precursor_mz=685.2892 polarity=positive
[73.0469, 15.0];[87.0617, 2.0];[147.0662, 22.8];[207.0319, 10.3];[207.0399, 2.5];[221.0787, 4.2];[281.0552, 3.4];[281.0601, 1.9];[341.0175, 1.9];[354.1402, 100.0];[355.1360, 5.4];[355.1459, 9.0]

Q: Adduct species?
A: [2M+Na]+
Q: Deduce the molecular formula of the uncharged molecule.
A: C18H19F2N3O
Q: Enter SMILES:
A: c1cc(F)c(N2CCC(N(C)CCc3ccccn3)C2=O)c(F)c1
Q: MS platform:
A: Bruker timsTOF Pro 2
Q: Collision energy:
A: 60 eV
Q: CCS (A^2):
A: 240.7
